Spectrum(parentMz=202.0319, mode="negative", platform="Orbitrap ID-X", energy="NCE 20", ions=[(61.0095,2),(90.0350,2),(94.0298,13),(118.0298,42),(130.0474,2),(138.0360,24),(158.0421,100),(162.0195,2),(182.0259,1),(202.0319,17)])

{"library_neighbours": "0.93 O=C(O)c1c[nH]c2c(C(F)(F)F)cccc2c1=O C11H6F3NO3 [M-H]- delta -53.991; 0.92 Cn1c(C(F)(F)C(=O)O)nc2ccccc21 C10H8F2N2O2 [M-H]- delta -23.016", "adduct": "[M-H]-", "formula": "C8H7F2NO3", "smiles": "O=C(O)c1ccn(CC(F)F)c(=O)c1"}
